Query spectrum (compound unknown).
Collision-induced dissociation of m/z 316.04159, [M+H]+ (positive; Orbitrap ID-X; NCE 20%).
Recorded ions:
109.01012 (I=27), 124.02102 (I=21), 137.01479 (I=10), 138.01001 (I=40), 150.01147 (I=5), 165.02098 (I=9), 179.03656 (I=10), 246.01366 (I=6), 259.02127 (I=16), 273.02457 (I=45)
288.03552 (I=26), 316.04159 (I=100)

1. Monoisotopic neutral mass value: 315.0345
2. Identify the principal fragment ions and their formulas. 246.01366 C13H9ClNS+, 124.02102 C6H6NS+, 109.01012 C6H5S+
3. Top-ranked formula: C14H10ClN5S
4. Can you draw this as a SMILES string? n1nnc2n1C(c1ccc(Cl)cc1)C=C(c1cccs1)N2
